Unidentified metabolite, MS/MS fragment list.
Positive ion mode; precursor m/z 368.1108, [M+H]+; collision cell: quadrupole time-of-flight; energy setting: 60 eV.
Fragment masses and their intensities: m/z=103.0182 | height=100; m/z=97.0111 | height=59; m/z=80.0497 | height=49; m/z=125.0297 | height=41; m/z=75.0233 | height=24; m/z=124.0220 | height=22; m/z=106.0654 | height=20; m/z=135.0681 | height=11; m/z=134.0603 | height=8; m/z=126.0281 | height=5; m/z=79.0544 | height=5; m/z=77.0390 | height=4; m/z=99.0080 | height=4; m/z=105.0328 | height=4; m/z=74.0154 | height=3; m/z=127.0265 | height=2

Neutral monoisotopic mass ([M+H]+): 368.1108 - 1.0073 = 367.1035 Da
Formula: C16H21N3O3S2, +3.0 ppm, RDBE 8 (one of 110 candidates at 10 ppm).
The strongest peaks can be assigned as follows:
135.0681 C8H9NO+, loss of C8H13N2O2S2
134.0603 C8H8NO+, loss of C8H14N2O2S2
125.0297 C6H7NS+, loss of C10H15N2O3S
124.0220 C6H6NS+, loss of C10H16N2O3S
106.0654 C7H8N+, loss of C9H14N2O3S2
103.0182 C7H3O+, loss of C9H19N3O2S2
97.0111 C5H5S+, loss of C11H17N3O3S
79.0544 C6H7+, loss of C10H15N3O3S2
75.0233 C6H3+, loss of C10H19N3O3S2
Parts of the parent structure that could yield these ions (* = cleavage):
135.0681 *c1ccc(C(=O)NC)cc1
134.0603 *c1ccc(C(=O)NC)cc1
103.0182 *C(=O)c1ccc(*)cc1
97.0111 *C(*)c1cccs1
Record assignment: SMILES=CNC(=O)c1ccc(S(=O)(=O)NCC(c2cccs2)N(C)C)cc1; formula=C16H21N3O3S2
